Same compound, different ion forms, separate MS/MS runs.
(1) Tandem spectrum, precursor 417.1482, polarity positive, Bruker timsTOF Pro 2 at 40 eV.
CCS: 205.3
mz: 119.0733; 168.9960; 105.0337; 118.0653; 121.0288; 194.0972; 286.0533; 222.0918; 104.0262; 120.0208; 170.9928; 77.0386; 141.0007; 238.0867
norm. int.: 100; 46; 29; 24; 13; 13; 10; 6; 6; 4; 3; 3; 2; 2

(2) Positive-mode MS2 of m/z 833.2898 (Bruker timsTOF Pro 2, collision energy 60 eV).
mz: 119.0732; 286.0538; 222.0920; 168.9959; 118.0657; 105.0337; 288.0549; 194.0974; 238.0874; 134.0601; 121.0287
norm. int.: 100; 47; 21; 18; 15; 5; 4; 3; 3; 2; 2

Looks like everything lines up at 416.1409 from 417.1482 as [M+H]+; 416.1413 from 833.2898 as [2M+H]+ neutral.
formula: C21H24N2O5S
fragments: from the [M+H]+ precursor, 168.9960 C7H5O3S+, 121.0288 C7H5O2+, 119.0733 C8H9N+, 118.0653 C8H8N+, 105.0337 C7H5O+
smiles: CC(C)CNC(=O)COC(=O)c1cccc(S(=O)(=O)N2CCc3ccccc32)c1
